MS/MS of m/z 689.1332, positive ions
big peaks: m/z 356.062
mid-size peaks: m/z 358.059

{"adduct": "[2M+Na]+", "formula": "C14H15N5OS2", "instrument": "Bruker timsTOF Pro 2", "collision_energy": "20 eV", "ccs": "244.5"}
